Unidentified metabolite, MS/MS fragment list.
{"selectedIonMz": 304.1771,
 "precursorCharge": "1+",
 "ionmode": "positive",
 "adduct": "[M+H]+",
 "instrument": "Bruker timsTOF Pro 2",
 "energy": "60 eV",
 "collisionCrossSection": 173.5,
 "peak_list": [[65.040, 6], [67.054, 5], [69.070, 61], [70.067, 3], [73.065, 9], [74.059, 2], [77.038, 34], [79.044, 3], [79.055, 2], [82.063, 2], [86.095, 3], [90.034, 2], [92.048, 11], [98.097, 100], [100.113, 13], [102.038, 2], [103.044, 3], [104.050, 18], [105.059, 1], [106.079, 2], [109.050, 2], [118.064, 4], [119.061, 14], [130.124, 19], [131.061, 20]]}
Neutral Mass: 303.1695
Formula: C15H21N5O2
Smiles: COC(=O)C(NCc1nnnn1-c1ccccc1)C(C)(C)C
Name: methyl (2S)-3,3-dimethyl-2-{[(1-phenyl-1H-1,2,3,4-tetrazol-5-yl)methyl]amino}butanoate
